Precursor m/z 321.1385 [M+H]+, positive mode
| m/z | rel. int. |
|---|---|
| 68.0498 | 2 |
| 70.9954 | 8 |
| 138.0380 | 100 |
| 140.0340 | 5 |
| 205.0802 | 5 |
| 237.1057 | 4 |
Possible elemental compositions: C15H20N4O2S (+1.6 ppm), C14H22ClFN2O3 (+2.9 ppm), C9H22F2N4O4S (-5.5 ppm), C11H22F2O8 (+9.2 ppm); 47 CHNOPSFCl formulas within 10 ppm
Which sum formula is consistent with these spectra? C15H20N4O2S
Formula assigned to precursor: C15H21N4O2S+
Assigned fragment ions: 237.1057 C12H17N2OS+; 205.0802 C11H13N2S+; 138.0380 C7H8NS+
Identify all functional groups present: methoxy; tertiary amine; pyrrolidine; thiazole
Proposed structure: COC1CC(c2nc(C)no2)N(Cc2csc(C3CC3)n2)C1
Proposed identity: 5-[(2R,4R)-1-[(2-cyclopropyl-1,3-thiazol-4-yl)methyl]-4-methoxypyrrolidin-2-yl]-3-methyl-1,2,4-oxadiazole
Instrument: Bruker timsTOF Pro 2
Energy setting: 40 eV
CCS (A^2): 172.5
